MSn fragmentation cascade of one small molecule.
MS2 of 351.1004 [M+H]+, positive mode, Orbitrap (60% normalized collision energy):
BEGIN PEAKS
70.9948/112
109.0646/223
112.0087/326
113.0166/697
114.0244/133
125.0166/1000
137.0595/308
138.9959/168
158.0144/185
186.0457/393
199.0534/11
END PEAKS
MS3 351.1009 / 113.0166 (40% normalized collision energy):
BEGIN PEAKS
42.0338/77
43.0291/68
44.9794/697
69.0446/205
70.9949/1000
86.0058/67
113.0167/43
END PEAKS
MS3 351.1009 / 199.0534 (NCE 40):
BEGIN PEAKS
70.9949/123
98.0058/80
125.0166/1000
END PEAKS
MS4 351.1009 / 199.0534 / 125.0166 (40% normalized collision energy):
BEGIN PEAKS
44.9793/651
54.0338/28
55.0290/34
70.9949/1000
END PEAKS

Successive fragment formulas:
C16H19N2O5S+, minus C12H14O5 gives C4H5N2S+
C16H19N2O5S+, minus C8H8O3 gives C8H11N2O2S+, minus C3H6O2 gives C5H5N2S+
1. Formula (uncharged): C16H18N2O5S
2. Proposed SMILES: CCOC(=O)Cc1csc(NC(=O)COc2ccc(OC)cc2)n1
